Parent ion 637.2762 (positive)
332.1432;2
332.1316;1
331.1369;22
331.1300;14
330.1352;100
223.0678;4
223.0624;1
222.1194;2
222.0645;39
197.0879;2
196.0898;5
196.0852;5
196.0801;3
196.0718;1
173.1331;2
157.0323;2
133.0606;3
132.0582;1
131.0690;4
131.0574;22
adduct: [2M+Na]+
formula: C17H17N5O
fragments: 222.0645 C11H9N3NaO+, 196.0852 C10H11N3Na+, 131.0574 C6H8N2Na+
smiles: C(=O)(NCc1ccccn1)NCc1ccccc1-n1cccn1
instrument: Bruker timsTOF Pro 2
collision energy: 40 eV
ccs: 246.6
